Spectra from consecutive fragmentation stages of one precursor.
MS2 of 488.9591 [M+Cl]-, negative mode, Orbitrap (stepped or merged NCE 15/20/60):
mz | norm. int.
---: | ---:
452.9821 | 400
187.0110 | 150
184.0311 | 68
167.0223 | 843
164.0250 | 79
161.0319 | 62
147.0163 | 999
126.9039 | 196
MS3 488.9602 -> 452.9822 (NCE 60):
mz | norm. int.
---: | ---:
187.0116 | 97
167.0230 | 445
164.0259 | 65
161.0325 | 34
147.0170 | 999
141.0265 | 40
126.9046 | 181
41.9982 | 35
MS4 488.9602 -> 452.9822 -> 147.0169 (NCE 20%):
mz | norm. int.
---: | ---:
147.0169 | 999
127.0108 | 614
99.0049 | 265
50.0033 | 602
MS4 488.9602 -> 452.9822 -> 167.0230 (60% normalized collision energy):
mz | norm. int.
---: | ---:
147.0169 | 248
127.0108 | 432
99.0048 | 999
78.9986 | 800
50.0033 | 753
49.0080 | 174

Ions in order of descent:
C14H11ClF4IN4O- -(ClH)-> C14H10F4IN4O- -(C9H8FIN2O)-> C5H2F3N2-
C14H11ClF4IN4O- -(ClH)-> C14H10F4IN4O- -(C9H7IN2O)-> C5H3F4N2-
Molecular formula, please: C14H11F4IN4O. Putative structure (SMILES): c1ccc(I)cc1C=NNC(=O)Cn1nc(C(F)F)cc1C(F)F.
